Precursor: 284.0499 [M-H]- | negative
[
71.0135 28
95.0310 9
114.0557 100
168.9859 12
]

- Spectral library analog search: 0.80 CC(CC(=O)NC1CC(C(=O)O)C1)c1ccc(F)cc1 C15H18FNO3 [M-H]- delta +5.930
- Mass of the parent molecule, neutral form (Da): 285.0568
- Based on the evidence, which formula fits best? C13H13ClFNO3
- Give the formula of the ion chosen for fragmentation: C13H12ClFNO3-
- Exercise: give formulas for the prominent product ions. 168.9859 C8H3ClFO-, 114.0557 C5H8NO2-, 95.0310 C6H4F-, 71.0135 C3H3O2-
- Note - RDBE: 7
- Functional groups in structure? carboxylic acid, amide, benzene ring, aryl fluoride, aryl chloride
- Any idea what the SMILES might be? O=C(Cc1ccc(F)cc1Cl)NC1CC(C(=O)O)C1
- MS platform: Bruker timsTOF Pro 2
- CE: 60 eV
- Collision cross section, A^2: 162.8
